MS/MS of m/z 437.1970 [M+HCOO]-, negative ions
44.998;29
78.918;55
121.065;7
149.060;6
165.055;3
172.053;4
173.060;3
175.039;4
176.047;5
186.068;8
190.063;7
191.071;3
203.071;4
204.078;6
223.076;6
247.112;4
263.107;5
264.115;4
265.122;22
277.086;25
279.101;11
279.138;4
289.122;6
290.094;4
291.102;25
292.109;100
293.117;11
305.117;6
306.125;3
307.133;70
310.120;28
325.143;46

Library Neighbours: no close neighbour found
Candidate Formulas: C16H30FN4O4P (-0.2 ppm), C12H31Cl2FN8O (+1.5 ppm), C22H29FO5 (-2.8 ppm); 39 CHNOPSFCl formulas within 5 ppm
Formula: C22H29FO5
Instrument: Orbitrap ID-X
Collision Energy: 60% (normalized)
